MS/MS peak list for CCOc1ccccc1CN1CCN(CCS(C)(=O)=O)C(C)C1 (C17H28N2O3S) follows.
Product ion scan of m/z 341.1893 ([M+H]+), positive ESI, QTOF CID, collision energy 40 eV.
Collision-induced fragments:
135.081 | 100 <C9H11O+>; 117.070 | 7 <C9H9+>; 115.056 | 3 <C9H7+>; 107.086 | 23 <C8H11+>; 107.050 | 17 <C7H7O+>; 105.070 | 3 <C8H9+>; 98.084 | 3 <C5H10N2+>; 91.055 | 74 <C7H7+>; 79.055 | 3 <C6H7+>
